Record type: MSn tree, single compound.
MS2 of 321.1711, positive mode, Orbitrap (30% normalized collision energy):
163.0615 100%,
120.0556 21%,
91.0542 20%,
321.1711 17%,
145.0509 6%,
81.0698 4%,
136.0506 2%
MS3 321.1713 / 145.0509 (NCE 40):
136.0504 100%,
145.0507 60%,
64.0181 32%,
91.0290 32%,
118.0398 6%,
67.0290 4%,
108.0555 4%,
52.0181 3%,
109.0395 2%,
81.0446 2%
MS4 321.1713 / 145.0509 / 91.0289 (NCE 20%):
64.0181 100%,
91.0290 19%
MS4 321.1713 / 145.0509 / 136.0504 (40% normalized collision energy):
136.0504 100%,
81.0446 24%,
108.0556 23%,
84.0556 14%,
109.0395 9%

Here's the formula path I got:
C19H21N4O+, minus C12H16O gives C7H5N4+, minus C2H2N2 gives C5H3N2+
1. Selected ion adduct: [M+H]+
2. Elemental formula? C19H20N4O
3. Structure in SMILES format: O=C(NCC1(Cc2ccccc2)CCC1)c1nccn2ccnc12
